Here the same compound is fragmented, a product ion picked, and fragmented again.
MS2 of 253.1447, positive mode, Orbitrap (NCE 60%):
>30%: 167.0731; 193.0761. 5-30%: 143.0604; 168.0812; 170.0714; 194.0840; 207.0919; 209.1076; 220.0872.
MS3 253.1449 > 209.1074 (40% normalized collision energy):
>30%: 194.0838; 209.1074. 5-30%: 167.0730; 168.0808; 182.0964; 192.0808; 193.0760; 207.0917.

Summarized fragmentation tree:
C15H17N4+ -(CH4N2)-> C14H13N2+
{"adduct": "[M+H]+", "formula": "C15H16N4", "smiles": "c1ccn(-c2cccc(N3CCC(C)C3)c2C#N)n1"}
